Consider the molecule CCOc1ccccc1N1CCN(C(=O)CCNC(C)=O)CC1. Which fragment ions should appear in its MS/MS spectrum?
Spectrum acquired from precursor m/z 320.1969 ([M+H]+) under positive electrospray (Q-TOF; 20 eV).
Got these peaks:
ions <- data.frame(mz = c(320.1976, 278.1873, 261.1609, 218.1182, 207.1498, 114.0556),
  intensity = c(100, 11, 18, 2, 92, 9),
  assignment = c("C17H26N3O3+", "C15H24N3O2+", "C15H21N2O2+", "C13H16NO2+", "C12H19N2O+", "C5H8NO2+"))
Collision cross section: 171.8
